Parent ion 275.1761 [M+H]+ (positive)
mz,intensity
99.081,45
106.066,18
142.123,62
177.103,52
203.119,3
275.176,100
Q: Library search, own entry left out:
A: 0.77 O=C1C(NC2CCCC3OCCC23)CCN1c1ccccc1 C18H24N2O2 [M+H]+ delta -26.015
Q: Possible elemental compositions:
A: C16H22N2O2 (+2.5 ppm), C14H27O3P (-3.5 ppm), C15H27ClO2 (-4.1 ppm), C11H22F4N2O (+7.3 ppm), C9H19FN8O (+8.2 ppm); 9 CHNOPSFCl formulas within 10 ppm
Q: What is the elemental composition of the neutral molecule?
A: C16H22N2O2
Q: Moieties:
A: lactam; secondary amine; benzene ring
Q: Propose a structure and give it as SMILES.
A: CC(NC1CCN(c2ccccc2)C1=O)C1CCCO1
Q: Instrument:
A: Bruker timsTOF Pro 2
Q: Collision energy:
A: 20 eV
Q: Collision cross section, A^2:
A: 167.1
